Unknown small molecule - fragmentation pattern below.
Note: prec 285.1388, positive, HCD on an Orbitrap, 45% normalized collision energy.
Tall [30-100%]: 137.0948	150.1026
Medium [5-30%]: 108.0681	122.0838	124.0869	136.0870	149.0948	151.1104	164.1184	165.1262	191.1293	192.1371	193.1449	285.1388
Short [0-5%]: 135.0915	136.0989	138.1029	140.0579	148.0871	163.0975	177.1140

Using [M+H]+, the arithmetic 285.1388 - 1.0073 gives 284.1315 Da for M.
A 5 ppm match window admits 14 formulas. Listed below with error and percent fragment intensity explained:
C7H15F3N8O -2.0 ppm, 74%
C10H14F2N8 +2.0 ppm, 94%
C12H20N4O2S +2.9 ppm, 98%
In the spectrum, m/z 193.1449 is attributed to C10H17N4+ from C12H20N4O2S, which C10H14F2N8 cannot reproduce.
Formula C12H20N4O2S matches the most product ion signal (+2.9 ppm, 5 rings plus double bonds).
Fragment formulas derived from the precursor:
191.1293 C10H15N4+, loss of C2H6O2S
164.1184 C9H14N3+, loss of C3H7NO2S
151.1104 C8H13N3+, loss of C4H8NO2S
150.1026 C8H12N3+, loss of C4H9NO2S
137.0948 C7H11N3+, loss of C5H10NO2S
136.0870 C7H10N3+, loss of C5H11NO2S
108.0681 C6H8N2+, loss of C6H13N2O2S
Substructures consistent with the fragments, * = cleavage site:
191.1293 *N1CCN(c2cc(C)nc(C)n2)CC1
108.0681 *c1cc(C)nc(C)n1
Final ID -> N1(c2cc(C)nc(C)n2)CCN(S(=O)(=O)CC)CC1 | C12H20N4O2S
